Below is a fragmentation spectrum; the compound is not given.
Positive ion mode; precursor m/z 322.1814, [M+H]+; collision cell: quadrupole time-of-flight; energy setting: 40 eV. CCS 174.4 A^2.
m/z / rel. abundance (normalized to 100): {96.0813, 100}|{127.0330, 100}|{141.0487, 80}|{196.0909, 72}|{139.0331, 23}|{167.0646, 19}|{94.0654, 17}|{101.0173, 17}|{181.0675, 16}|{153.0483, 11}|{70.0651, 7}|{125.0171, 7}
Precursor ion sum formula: C14H24N7S+. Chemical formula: C14H23N7S. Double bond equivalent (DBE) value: 7. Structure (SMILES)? CCCCn1nnnc1CN1CCN(c2nccs2)C(C)C1.
